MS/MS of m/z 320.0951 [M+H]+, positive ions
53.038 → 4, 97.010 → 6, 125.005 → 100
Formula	C16H17NO4S
Fragments	125.005 C6H5OS+; 97.010 C5H5S+
Groups	ester, amide, methoxy, benzene ring, thiophene
Smiles	COc1ccc(C)cc1NC(=O)COC(=O)c1sccc1C
Instrument	Orbitrap ID-X
Collision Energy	NCE 60
